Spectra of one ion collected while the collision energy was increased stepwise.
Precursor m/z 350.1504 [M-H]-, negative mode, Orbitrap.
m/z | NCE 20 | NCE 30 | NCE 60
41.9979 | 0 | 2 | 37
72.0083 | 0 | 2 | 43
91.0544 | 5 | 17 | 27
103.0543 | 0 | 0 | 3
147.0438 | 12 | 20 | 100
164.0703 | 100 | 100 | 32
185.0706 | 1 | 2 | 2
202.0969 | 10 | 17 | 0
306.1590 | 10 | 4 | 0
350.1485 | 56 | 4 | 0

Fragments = 202.0969 C11H12N3O-; 164.0703 C9H10NO2-; 41.9979 CNO-
Formula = C20H21N3O3
Smiles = c1ccccc1CC(NC(=O)CCc1ccc2c(c1)ncn2C)C(=O)O
Name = (S)-2-(3-(1-methyl-1H-benzo(d)imidazol-5-yl)propanamido)-3-phenylpropanoic acid
